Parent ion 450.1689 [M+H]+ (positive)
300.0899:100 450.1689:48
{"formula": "C24H24ClN5O2", "precursor_ion": "C24H25ClN5O2+", "smiles": "CC(=O)Nc1ccc(NC(=O)C2CCCN(c3ccc(-c4ccc(Cl)cc4)nn3)C2)cc1", "instrument": "Orbitrap ID-X", "collision_energy": "NCE 20"}
